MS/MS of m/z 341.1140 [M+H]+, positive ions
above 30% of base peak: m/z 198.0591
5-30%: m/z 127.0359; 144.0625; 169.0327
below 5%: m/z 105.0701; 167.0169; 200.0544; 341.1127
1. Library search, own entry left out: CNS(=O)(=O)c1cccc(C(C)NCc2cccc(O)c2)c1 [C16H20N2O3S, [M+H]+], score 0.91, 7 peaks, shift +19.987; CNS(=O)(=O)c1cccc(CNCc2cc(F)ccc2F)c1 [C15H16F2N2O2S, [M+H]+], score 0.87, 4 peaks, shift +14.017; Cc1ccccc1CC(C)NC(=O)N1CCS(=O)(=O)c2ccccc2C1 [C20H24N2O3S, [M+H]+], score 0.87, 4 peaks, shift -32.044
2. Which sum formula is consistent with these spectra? C16H18F2N2O2S
3. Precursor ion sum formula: C16H19F2N2O2S+
4. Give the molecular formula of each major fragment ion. 198.0591 C9H12NO2S+; 169.0327 C8H9O2S+; 144.0625 C7H8F2N+; 127.0359 C7H5F2+; 105.0701 C8H9+
5. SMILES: CNS(=O)(=O)c1cccc(C(C)NCc2ccc(F)c(F)c2)c1
6. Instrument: Bruker timsTOF Pro 2
7. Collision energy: 20 eV
8. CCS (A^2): 181.3
